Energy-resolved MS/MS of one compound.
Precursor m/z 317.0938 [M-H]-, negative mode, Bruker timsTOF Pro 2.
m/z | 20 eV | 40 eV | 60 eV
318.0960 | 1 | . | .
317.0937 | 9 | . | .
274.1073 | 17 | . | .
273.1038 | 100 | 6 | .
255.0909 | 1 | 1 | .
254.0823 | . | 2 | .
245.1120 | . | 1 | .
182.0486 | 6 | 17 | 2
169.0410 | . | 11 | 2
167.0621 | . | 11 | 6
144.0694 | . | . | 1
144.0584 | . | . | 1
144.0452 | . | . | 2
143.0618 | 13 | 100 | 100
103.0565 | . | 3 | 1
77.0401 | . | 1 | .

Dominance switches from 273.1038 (C18H13N2O-) to 143.0618 (C9H7N2-) across the collision energy range.
- Which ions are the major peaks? 273.1038 C18H13N2O-; 182.0486 C11H6N2O-; 169.0410 C10H5N2O-; 167.0621 C11H7N2-; 143.0618 C9H7N2-
- Chemical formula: C19H14N2O3
- SMILES: O=C1OC(C(=O)Nc2cccc3ncccc23)Cc2ccccc21
